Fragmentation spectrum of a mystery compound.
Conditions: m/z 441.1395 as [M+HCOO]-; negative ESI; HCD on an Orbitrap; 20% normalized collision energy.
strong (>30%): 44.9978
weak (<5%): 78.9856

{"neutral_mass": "396.1409", "precursor_ion": "C19H20F3N4O5-", "formula": "C18H19F3N4O3", "smiles": "COc1cccc(C(=O)N2CCN(c3ccc(C(F)(F)F)nn3)CC2)c1OC"}
